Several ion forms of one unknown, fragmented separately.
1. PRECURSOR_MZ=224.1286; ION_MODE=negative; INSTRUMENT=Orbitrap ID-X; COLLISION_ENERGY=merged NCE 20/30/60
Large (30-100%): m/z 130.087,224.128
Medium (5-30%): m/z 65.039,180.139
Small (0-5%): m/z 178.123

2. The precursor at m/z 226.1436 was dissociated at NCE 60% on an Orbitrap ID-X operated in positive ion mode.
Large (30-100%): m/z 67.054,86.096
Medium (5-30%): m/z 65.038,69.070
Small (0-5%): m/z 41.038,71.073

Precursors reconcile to 225.1359 from 224.1286 as [M-H]-; 225.1363 from 226.1436 as [M+H]+.
Formula: C12H19NO3
Fragments: from the [M-H]- precursor, 180.139 C11H18NO-; 178.123 C11H16NO-; 130.087 C6H12NO2-; 65.039 C5H5-
Smiles: CC(C)(C)C(NC(=O)C1CC=CC1)C(=O)O
